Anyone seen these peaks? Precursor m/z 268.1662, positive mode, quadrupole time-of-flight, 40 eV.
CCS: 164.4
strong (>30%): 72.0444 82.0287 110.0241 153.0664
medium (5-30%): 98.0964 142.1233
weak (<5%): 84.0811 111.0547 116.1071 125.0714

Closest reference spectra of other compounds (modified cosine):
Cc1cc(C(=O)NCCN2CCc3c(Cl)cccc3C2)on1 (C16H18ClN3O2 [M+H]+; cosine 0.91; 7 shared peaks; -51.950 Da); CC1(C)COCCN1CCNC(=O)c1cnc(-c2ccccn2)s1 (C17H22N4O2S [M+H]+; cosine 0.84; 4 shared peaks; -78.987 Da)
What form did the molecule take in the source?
[M+H]+
Monoisotopic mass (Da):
267.1583
Predicted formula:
C13H21N3O3
Neutral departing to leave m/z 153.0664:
C6H13NO
Ring/double-bond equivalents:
5
Which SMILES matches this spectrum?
Cc1cc(C(=O)NCCN2CC(C)OC(C)C2)on1
